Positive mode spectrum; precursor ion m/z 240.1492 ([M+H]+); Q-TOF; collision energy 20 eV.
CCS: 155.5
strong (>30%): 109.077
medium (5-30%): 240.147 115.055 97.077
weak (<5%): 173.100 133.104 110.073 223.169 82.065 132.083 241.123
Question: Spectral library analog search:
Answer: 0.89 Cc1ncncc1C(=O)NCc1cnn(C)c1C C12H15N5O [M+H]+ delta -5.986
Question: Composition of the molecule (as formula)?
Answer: C15H17N3
Question: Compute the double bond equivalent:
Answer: 9
Question: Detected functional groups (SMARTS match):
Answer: secondary amine; benzene ring; pyrazole; alkyne
Question: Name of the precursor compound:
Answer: [(3,5-dimethyl-1H-pyrazol-4-yl)methyl][(4-ethynylphenyl)methyl]amine
Question: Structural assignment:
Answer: c1(C)[nH]nc(C)c1CNCc1ccc(C#C)cc1
